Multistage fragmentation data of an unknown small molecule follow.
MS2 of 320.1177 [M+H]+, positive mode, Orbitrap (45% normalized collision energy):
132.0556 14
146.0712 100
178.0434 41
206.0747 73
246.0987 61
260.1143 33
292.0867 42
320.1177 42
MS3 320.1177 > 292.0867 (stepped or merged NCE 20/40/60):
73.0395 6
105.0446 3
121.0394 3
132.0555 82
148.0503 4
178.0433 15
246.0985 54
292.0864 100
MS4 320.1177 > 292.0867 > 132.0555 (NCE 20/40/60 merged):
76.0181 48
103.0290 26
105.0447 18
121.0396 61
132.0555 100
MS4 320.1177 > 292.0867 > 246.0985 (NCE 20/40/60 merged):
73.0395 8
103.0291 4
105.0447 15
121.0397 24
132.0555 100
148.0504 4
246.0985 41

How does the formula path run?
C14H18N5O2S+ -(C2H4)-> C12H14N5O2S+ -(C5H8N2O2S)-> C7H6N3+
C14H18N5O2S+ -(C2H4)-> C12H14N5O2S+ -(CH2S)-> C11H12N5O2+
{"formula": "C14H17N5O2S", "smiles": "CC(=O)NCc1nc(-c2ccc(N3CCSCC3)nc2)no1", "name": "N-({3-[6-(THIOMORPHOLIN-4-YL)PYRIDIN-3-YL]-1,2,4-OXADIAZOL-5-YL}METHYL)ACETAMIDE"}
